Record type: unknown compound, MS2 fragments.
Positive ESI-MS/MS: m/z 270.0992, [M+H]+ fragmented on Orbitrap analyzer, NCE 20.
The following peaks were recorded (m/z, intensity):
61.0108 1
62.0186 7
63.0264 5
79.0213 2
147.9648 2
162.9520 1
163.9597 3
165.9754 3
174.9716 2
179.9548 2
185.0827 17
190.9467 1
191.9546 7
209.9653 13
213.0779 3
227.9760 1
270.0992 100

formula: C13H11N5O2
smiles: c1(-c2ccccc2)nc2c(=O)n(C)c(=O)nc-2n(C)n1
